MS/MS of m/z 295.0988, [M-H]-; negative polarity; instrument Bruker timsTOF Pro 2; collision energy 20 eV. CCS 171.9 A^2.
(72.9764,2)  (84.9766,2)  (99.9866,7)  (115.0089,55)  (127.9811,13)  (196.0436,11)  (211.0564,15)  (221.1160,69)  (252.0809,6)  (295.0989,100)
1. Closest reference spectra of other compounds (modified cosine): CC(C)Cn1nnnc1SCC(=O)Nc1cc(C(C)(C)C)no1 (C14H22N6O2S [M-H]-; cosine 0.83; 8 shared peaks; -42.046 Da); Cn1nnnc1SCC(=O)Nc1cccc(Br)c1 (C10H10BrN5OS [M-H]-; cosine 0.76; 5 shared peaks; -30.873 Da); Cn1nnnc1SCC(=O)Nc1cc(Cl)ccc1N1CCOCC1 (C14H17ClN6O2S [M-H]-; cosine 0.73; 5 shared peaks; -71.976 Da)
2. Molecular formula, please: C11H16N6O2S
3. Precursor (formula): C11H15N6O2S-
4. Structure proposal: CC(C)(C)c1cc(NC(=O)CSc2nnnn2C)on1
5. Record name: N-(3-tert-butyl-1,2-oxazol-5-yl)-2-[(1-methyl-1H-1,2,3,4-tetrazol-5-yl)sulfanyl]acetamide
